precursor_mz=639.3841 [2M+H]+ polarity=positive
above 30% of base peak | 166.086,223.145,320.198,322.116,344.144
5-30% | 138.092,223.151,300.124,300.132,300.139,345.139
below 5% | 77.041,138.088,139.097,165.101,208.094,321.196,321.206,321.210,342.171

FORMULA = C17H25N3O3
PRECURSOR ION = C34H51N6O6+
SMILES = CCC(NC(=O)N1CC2CC3CC2C1C3O)c1c(C)noc1C
INSTRUMENT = Bruker timsTOF Pro 2
COLLISION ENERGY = stepped 20/40/60 eV
CCS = 241.7
